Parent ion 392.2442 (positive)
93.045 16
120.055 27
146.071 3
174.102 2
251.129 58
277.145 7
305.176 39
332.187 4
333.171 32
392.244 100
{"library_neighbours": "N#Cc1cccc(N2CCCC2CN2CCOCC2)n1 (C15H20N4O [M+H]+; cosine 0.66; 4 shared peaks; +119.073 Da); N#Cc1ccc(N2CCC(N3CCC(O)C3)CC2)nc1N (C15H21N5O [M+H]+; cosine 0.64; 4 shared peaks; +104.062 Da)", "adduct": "[M+H]+", "candidate_formulas": "C15H30F5N5O (-0.3 ppm), C23H29N5O (-0.7 ppm), C20H38FNOS2 (-2.5 ppm), C20H30FN5O2 (-3.7 ppm); 17 CHNOPSFCl formulas within 5 ppm", "formula": "C23H29N5O", "fragments": "333.171 C20H21N4O+, 305.176 C19H21N4+, 277.145 C17H17N4+, 251.129 C15H15N4+, 120.055 C6H6N3+", "smiles": "Cc1ccc(-c2cc3c(N4CCC(C(=O)NC(C)C)CC4)nccn3n2)c(C)c1", "name": "1-[2-(2,4-DIMETHYLPHENYL)PYRAZOLO[1,5-A]PYRAZIN-4-YL]-N-(PROPAN-2-YL)PIPERIDINE-4-CARBOXAMIDE", "instrument": "Orbitrap ID-X, MSn scans merged into one pseudo-MS2", "collision_energy": "NCE 20/40/45/60 merged"}
